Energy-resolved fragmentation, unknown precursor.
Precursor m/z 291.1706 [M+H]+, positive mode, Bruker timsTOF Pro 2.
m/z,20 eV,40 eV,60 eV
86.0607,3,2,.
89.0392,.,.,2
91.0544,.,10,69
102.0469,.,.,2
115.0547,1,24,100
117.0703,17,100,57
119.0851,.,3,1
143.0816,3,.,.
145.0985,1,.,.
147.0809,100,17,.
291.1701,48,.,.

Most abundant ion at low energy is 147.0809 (C10H11O+); at high energy it is 115.0547 (C9H7+).
fragments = 147.0809 C10H11O+, 117.0703 C9H9+, 115.0547 C9H7+, 91.0544 C7H7+
formula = C16H22N2O3
smiles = CNC(=O)C1CN(Cc2cccc3c2CCOC3)CCO1
